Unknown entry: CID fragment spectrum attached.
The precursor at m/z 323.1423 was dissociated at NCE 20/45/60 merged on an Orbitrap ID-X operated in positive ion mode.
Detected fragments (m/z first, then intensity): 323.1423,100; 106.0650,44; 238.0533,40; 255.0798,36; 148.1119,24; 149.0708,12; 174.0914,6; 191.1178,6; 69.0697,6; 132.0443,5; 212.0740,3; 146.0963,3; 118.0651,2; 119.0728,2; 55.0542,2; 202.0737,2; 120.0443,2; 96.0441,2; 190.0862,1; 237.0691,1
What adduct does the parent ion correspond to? [M+H]+
What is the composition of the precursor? C16H23N2O3S+
Assigned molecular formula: C16H22N2O3S
Which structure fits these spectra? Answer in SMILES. O=C(NC1CCCC1)c1ccc(N2CCCCS2(=O)=O)cc1
Molecule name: N-cyclopentyl-4-(1,1-dioxido-1,2-thiazinan-2-yl)benzamide
